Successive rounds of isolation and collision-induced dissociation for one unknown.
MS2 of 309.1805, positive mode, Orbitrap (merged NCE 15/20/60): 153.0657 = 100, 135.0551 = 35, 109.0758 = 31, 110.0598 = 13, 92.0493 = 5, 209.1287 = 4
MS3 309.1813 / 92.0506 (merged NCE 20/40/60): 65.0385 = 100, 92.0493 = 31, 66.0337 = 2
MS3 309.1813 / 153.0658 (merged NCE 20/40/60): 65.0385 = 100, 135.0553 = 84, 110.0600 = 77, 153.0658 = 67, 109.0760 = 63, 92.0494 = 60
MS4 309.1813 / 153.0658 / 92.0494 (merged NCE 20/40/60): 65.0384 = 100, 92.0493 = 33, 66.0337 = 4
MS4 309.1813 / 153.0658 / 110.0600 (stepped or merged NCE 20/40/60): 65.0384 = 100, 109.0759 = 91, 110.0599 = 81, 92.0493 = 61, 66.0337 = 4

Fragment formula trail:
C16H25N2O4+, minus C9H16O2 gives C7H9N2O2+, minus CH3NO2 gives C6H6N+
C16H25N2O4+, minus C9H16O2 gives C7H9N2O2+, minus CHNO gives C6H8NO+
{"adduct": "[M+H]+", "formula": "C16H24N2O4", "smiles": "N(C(=O)OC(C)(C)C)(C(=O)OC(C)(C)C)c1cccc(C)n1"}
